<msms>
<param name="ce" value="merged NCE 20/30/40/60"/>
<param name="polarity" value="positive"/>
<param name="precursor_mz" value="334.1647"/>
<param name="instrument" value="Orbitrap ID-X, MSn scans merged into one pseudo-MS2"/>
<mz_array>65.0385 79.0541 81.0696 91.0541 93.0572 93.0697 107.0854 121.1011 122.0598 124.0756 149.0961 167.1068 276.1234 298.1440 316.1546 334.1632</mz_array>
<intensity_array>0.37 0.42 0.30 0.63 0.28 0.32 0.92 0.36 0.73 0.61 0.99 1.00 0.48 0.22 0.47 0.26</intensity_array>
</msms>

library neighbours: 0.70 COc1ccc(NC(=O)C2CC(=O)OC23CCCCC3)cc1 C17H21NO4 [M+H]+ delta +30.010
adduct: [M+H]+
formula: C18H23NO5
name: N-(4-methoxyphenyl)-7,7-dimethyl-2-oxo-1,8-dioxaspiro[4.5]decane-4-carboxamide
smiles: COc1ccc(NC(=O)C2CC(=O)OC23CCOC(C)(C)C3)cc1
